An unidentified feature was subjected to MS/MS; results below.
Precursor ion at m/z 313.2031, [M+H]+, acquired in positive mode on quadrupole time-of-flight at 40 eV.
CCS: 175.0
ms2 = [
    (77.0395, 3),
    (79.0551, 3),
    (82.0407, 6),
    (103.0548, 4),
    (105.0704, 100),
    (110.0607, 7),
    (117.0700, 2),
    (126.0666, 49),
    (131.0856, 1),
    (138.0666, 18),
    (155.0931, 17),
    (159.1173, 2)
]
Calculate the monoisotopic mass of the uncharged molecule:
312.1950
Label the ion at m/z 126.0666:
C5H8N3O+
From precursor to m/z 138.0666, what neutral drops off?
C12H17N
Formula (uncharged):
C18H24N4O
Any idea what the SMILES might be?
Cc1ccccc1CC(NCc1nnc2n1CCOC2)C1CC1
